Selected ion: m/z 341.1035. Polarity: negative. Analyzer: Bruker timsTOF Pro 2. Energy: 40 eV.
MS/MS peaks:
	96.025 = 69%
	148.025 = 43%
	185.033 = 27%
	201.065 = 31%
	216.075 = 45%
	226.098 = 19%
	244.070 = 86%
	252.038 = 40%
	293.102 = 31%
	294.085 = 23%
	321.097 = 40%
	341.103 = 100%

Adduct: [M-H]-
Formula: C15H14F4N4O
Smiles: O=C(c1ccncc1F)N1CCCC(c2ncc(C(F)(F)F)[nH]2)C1
